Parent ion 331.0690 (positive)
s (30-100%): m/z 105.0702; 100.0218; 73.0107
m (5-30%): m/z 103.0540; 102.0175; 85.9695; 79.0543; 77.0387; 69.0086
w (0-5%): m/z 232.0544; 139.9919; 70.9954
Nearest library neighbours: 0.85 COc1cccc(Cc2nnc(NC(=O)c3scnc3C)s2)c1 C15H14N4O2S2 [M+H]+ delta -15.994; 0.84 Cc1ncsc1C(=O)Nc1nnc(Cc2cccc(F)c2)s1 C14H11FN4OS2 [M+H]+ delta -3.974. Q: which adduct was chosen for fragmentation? [M+H]+. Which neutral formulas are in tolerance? C15H14N4OS2 (+2.5 ppm), C20H8F2N2O (+3.8 ppm), C9H14ClF3N6S (-7.3 ppm), C8H16F5N2O2PS (+8.2 ppm); 99 CHNOPSFCl formulas within 10 ppm. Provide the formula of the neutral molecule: C15H14N4OS2. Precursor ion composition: C15H15N4OS2+. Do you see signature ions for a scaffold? 77.0387 = phenyl. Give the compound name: 4-methyl-N-{5-[(4-methylphenyl)methyl]-1,3,4-thiadiazol-2-yl}-1,3-thiazole-5-carboxamide. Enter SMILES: Cc1ccc(Cc2nnc(NC(=O)c3scnc3C)s2)cc1. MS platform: Bruker timsTOF Pro 2. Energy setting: 60 eV. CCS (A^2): 183.6.
